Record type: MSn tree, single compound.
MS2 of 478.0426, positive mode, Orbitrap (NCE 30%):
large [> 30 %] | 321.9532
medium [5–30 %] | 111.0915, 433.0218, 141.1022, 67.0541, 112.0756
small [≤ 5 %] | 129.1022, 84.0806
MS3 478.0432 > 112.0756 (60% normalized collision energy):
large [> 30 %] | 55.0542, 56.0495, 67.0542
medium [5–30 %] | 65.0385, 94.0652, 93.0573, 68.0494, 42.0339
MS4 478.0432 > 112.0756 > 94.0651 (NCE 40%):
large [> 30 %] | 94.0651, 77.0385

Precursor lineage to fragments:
C20H21BrN3O4S+ -(C14H11BrN2O3S)-> C6H10NO+ -(H2O)-> C6H8N+
What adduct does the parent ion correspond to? [M+H]+. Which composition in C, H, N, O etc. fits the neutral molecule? C20H20BrN3O4S. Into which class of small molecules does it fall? Organoheterocyclic compounds / Benzothiazines. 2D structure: NC(=O)C1CCN(C(=O)CN2c3ccc(Br)cc3-c3ccccc3S2(=O)=O)CC1. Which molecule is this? 1-[(9-BROMO-5,5-DIOXIDO-6H-DIBENZO[C,E][1,2]THIAZIN-6-YL)ACETYL]-4-PIPERIDINECARBOXAMIDE.
